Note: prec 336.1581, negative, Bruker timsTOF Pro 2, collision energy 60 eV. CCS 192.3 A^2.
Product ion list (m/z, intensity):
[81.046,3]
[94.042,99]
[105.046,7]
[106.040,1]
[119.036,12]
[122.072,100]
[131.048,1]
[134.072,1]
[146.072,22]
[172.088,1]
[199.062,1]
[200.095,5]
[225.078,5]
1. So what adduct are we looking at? [M-H]-
2. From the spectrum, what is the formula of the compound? C17H19N7O
3. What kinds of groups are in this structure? amide, pyrazole, pyrimidine
4. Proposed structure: Cc1cc(C)nc(-n2cc(C(=O)Nc3ccnnc3)c(C(C)C)n2)n1
5. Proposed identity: 1-(4,6-dimethylpyrimidin-2-yl)-3-(propan-2-yl)-N-(pyridazin-4-yl)-1H-pyrazole-4-carboxamide
